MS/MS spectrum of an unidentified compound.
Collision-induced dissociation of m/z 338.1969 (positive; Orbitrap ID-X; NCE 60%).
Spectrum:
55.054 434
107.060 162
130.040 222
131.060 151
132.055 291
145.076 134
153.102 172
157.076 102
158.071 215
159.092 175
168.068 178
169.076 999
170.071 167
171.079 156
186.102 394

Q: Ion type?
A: [M+H]+
Q: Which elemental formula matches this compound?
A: C19H23N5O
Q: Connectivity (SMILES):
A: CC(C)(C)c1ccc(OCC2CCN(c3cccnc3C#N)C2)nn1
